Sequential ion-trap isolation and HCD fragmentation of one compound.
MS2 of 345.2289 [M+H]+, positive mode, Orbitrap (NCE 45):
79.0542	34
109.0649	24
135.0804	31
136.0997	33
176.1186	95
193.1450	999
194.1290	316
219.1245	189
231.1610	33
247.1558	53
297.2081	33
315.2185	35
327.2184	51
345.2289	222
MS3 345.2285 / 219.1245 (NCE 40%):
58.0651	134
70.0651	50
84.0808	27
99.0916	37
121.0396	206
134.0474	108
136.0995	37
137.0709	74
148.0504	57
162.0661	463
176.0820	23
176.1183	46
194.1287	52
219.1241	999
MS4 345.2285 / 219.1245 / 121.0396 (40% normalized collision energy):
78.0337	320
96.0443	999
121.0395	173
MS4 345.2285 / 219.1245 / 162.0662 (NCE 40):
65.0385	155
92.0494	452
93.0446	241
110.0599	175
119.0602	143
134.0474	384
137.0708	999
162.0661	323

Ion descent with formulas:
C19H29N4O2+, minus C8H14O gives C11H15N4O+, minus C5H10N2 gives C6H5N2O+
C19H29N4O2+, minus C8H14O gives C11H15N4O+, minus C3H7N gives C8H8N3O+
formula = C19H28N4O2
smiles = CN1CCN(c2ccnc(NC(=O)C3CC3C3CCOCC3)c2)CC1
